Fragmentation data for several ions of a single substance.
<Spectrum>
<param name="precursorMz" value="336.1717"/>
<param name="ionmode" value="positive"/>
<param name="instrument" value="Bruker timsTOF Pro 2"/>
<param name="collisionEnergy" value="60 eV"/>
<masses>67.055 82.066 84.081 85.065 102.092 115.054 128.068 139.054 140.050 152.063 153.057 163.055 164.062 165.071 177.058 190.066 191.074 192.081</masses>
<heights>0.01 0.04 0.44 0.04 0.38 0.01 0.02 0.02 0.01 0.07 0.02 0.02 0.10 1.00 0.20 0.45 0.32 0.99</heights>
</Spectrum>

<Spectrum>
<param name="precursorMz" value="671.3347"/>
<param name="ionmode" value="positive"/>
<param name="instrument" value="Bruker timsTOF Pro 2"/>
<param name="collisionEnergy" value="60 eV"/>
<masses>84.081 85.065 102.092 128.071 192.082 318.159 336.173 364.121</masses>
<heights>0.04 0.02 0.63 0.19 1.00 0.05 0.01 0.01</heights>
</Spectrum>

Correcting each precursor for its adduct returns 335.1644 from 336.1717 as [M+H]+; 335.1637 from 671.3347 as [2M+H]+.
Formula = C20H21N3O2
Fragments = from the [2M+H]+ precursor, 318.159 C20H20N3O+; 192.082 C14H10N+; 128.071 C6H10NO2+; 102.092 C5H12NO+; 84.081 C5H10N+
Smiles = N#Cc1ccccc1-c1ccc(CNC(=O)N2CCCC2CO)cc1
